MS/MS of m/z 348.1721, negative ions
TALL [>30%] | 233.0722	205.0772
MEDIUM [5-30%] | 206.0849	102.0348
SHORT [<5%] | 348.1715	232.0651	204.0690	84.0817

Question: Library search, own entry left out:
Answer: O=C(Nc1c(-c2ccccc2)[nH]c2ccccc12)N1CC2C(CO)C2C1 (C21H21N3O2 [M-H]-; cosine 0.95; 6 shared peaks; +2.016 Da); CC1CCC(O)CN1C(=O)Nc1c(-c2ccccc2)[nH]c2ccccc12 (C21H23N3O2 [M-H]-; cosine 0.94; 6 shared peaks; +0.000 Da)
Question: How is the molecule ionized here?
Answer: [M-H]-
Question: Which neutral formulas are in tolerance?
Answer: C21H23N3O2 (+1.0 ppm), C13H27F4N3OS (-4.9 ppm), C15H25F2N3O4 (-5.5 ppm), C9H20F5N9 (+9.1 ppm); 39 CHNOPSFCl formulas within 10 ppm
Question: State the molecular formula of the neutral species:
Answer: C21H23N3O2
Question: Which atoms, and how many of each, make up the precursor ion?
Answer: C21H22N3O2-
Question: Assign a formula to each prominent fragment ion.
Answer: 233.0722 C15H9N2O-, 206.0849 C14H10N2-, 205.0772 C14H9N2-
Question: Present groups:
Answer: urea; benzene ring; indole
Question: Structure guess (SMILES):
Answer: C1CCN(C(=O)Nc2c(-c3ccccc3)[nH]c3ccccc23)CC(C)O1
Question: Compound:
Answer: 2-methyl-N-(2-phenyl-1H-indol-3-yl)-1,4-oxazepane-4-carboxamide
Question: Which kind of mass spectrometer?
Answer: Bruker timsTOF Pro 2
Question: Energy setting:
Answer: 40 eV
Question: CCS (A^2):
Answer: 178.9
